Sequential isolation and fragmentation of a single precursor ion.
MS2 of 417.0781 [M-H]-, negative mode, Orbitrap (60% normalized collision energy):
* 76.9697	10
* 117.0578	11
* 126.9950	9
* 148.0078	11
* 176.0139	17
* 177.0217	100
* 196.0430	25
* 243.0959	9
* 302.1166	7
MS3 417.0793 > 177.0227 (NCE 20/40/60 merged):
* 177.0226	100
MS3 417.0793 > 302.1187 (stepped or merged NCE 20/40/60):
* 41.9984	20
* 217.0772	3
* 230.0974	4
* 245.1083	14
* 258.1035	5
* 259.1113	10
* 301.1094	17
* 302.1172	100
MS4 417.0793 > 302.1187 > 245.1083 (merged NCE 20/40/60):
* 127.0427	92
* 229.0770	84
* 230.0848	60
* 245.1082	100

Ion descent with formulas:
C19H18ClN4O3S- -(C10H12N2O3S)-> C9H6ClN2-
C19H18ClN4O3S- -(CH4ClO2S)-> C18H14N4O-
FORMULA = C19H19ClN4O3S
SMILES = CC(NC(=O)c1cn[nH]c1-c1ccc(Cl)cc1)c1cccc(NS(C)(=O)=O)c1
